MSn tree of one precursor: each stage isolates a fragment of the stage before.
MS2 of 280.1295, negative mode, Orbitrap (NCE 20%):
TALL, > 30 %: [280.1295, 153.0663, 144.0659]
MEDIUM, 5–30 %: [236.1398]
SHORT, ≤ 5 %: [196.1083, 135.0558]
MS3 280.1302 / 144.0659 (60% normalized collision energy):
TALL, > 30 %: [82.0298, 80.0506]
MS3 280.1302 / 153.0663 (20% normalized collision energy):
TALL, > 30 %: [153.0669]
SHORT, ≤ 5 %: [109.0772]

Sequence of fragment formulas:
C13H18N3O4-, minus C7H8N2O gives C6H10NO3-
adduct: [M-H]-
formula: C13H19N3O4
smiles: C1CN(C(=O)Cc2c(C)n[nH]c2C)CC(CC(=O)O)O1
name: 2-{4-[2-(3,5-dimethyl-1H-pyrazol-4-yl)acetyl]morpholin-2-yl}acetic acid
